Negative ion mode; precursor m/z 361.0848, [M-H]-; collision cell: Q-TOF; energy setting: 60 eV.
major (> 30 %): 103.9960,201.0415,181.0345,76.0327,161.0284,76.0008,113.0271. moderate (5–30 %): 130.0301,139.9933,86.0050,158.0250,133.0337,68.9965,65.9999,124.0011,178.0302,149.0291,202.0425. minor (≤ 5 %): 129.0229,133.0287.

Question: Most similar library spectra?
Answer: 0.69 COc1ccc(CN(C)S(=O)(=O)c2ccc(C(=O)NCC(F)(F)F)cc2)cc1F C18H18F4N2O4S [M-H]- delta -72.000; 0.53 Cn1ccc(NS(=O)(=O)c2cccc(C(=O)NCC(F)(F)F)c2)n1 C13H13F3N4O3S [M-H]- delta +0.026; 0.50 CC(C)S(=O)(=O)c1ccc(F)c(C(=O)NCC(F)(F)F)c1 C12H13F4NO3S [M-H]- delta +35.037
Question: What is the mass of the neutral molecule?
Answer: 362.0912
Question: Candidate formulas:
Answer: C15H17F3N2O3S (+2.4 ppm), C14H19FN2O6S (-7.5 ppm), C15H23ClN2O2S2 (+8.6 ppm); 130 CHNOPSFCl formulas within 10 ppm
Question: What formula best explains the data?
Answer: C15H17F3N2O3S
Question: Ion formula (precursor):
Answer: C15H16F3N2O3S-
Question: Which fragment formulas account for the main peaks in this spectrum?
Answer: 139.9933 C6H4O2S-, 130.0301 C8H4NO-, 76.0008 C2F2N-
Question: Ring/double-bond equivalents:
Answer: 7
Question: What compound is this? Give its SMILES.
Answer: C=CCN(C1CC1)S(=O)(=O)c1ccc(C(=O)NCC(F)(F)F)cc1
